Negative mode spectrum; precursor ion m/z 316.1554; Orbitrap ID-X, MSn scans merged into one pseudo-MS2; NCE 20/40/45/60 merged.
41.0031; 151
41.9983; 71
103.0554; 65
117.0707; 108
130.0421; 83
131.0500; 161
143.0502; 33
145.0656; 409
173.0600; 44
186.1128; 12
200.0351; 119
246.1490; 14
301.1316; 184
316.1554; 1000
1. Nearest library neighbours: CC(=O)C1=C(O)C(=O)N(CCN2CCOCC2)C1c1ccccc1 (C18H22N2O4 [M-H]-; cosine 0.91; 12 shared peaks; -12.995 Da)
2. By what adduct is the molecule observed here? [M-H]-
3. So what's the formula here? C18H23NO4
4. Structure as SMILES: CC(=O)C1=C(O)C(=O)N(CCCOC(C)C)C1c1ccccc1
